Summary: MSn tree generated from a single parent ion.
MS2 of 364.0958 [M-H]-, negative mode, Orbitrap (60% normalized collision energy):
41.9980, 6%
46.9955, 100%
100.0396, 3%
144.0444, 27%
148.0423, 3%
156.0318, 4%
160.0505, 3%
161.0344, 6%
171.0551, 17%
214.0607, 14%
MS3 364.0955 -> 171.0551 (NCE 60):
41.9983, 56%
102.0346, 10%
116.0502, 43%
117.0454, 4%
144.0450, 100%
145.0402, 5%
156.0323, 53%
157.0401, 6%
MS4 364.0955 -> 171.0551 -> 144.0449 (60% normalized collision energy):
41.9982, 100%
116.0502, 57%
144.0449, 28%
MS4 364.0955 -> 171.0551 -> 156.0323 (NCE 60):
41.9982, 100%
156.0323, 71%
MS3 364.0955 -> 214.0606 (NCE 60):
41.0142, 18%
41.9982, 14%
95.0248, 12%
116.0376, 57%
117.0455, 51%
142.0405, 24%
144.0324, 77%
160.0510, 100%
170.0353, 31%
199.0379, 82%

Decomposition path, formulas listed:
C16H18N3O5S- -(C6H11NO4S)-> C10H7N2O- -(CHN)-> C9H6NO-
C16H18N3O5S- -(C6H11NO4S)-> C10H7N2O- -(CH3)-> C9H4N2O-
C16H18N3O5S- -(C5H10O3S)-> C11H8N3O2-
Deduce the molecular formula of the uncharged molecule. C16H19N3O5S
What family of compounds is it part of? Carboxylic acids and derivatives
Annotated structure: CSCCC(NC(=O)C(C)n1c(=O)[nH]c2ccccc2c1=O)C(=O)O
Any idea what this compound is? EiM07-17664
